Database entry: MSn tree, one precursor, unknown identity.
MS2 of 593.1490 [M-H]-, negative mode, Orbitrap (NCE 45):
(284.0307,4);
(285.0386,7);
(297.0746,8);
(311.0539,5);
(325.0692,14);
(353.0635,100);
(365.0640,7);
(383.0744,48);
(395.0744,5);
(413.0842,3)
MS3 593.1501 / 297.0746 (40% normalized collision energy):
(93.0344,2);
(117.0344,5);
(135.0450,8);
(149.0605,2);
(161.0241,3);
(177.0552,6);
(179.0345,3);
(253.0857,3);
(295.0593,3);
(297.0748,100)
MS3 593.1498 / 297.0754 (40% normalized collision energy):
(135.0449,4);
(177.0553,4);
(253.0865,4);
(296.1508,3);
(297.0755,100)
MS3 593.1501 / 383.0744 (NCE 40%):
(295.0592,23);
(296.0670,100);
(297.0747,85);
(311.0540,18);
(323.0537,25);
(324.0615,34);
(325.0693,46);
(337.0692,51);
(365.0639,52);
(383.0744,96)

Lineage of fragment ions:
C27H29O15-, minus C10H16O10 gives C17H13O5-
C27H29O15-, minus C10H16O10 gives C17H13O5-
C27H29O15-, minus C7H14O7 gives C20H15O8-
1. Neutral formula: C27H30O15
2. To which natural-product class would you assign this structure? Shikimates and Phenylpropanoids; Flavonoids
3. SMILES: O=c1cc(-c2ccc(O)cc2)oc2c(C3OC(CO)C(O)C(O)C3O)c(O)c(C3OC(CO)C(O)C(O)C3O)c(O)c12
4. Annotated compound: Vicenin 2
